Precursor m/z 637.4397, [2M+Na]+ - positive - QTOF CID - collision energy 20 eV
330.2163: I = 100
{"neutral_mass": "307.2260", "formula": "C17H29N3O2", "precursor_ion": "C34H58N6NaO4+"}
